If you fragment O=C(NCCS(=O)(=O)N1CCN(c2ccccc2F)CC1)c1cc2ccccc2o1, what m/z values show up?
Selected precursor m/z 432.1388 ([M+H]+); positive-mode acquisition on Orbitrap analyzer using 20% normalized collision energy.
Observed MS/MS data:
+++ over 30%: 181.1135 [C10H14FN2+]	252.0325 [C11H10NO4S+]
++ 5 to 30%: 120.0806 [C8H10N+]
+ up to 5%: 145.0288 [C9H5O2+]	188.0707 [C11H10NO2+]	432.1384 [C21H23FN3O4S+]
